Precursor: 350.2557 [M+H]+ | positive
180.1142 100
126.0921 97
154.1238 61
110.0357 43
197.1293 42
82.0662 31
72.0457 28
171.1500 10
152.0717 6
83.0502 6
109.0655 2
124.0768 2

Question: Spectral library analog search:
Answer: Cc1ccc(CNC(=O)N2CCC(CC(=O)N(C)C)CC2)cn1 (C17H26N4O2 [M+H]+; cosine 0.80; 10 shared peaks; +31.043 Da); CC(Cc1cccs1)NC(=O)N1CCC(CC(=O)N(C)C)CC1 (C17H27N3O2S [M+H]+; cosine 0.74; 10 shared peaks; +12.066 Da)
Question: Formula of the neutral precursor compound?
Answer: C18H31N5O2
Question: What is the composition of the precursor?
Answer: C18H32N5O2+
Question: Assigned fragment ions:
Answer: 180.1142 C9H14N3O+, 154.1238 C9H16NO+, 126.0921 C7H12NO+
Question: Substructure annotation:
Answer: amide, urea, piperidine, pyrazole
Question: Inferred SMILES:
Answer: CC(C)CCn1ccc(NC(=O)N2CCC(CC(=O)N(C)C)CC2)n1
Question: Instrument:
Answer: Bruker timsTOF Pro 2
Question: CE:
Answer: 40 eV
Question: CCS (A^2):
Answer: 194.2
